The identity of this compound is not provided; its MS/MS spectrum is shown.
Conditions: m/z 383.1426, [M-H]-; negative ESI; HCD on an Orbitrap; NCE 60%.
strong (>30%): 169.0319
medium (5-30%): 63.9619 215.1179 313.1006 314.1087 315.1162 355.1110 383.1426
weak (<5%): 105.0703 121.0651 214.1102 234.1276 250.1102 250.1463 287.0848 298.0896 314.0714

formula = C21H24N2O3S
smiles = Cc1ccc(S(=O)(=O)Nc2ccc3c(c2)CCCN3C(=O)C2CC2)cc1C
